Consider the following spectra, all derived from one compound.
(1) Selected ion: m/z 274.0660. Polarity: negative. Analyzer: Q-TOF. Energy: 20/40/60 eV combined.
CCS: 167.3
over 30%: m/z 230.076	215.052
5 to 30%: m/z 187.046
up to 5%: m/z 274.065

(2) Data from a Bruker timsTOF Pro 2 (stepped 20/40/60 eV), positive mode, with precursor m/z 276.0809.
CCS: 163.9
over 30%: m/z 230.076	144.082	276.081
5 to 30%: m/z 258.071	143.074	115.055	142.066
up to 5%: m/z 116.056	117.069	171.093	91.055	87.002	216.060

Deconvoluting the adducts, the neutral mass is 275.0733 from 274.0660 as [M-H]-; 275.0736 from 276.0809 as [M+H]+.
{"formula": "C13H13N3O2S", "fragments": "from the [M-H]- precursor, 230.076 C12H12N3S-", "smiles": "c12cc(-c3n[nH]c(SCC(=O)O)n3)ccc1CCC2"}
